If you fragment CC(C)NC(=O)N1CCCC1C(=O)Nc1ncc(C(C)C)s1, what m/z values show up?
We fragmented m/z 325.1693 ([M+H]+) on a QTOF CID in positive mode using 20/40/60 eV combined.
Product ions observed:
strong (>30%): 240.1172 [C11H18N3OS+] 143.0644 [C6H11N2S+] 70.0653 [C4H8N+]
medium (5-30%): 325.1693 [C15H25N4O2S+] 266.0960 [C12H16N3O2S+] 242.1149 183.1135 [C9H15N2O2+] 169.0436 [C7H9N2OS+] 159.1172 155.1186 [C8H15N2O+] 154.0872 [C8H12NO2+] 145.0607 128.0408 [C5H8N2S+] 112.0759 [C6H10NO+] 101.0171 [C3H5N2S+] 84.0810 [C5H10N+]
weak (<5%): 154.0202 [C6H6N2OS+] 144.0939 127.0329 [C5H7N2S+] 126.0917 [C7H12NO+]
